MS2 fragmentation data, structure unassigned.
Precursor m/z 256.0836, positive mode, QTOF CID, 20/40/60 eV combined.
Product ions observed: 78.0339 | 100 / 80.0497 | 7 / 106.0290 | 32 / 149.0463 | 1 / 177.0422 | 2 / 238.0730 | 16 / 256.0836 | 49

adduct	[M+H]+
formula	C12H9N5O2
rdbe	11
smiles	c1ccc(C(=O)Nc2nnc(-c3ccco3)[nH]2)nc1
name	N-[5-(furan-2-yl)-4H-1,2,4-triazol-3-yl]pyridine-2-carboxamide
